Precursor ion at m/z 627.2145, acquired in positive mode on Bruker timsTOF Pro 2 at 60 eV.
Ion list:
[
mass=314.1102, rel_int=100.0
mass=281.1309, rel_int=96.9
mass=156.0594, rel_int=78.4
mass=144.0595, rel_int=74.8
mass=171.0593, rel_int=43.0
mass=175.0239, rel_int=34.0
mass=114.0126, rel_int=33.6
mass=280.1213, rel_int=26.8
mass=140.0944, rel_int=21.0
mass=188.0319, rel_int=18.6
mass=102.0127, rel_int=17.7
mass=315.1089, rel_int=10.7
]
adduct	[2M+H]+
formula	C12H19N5OS2
smiles	CC(C)Nc1nnc(SCc2nnc(C(C)(C)C)o2)s1
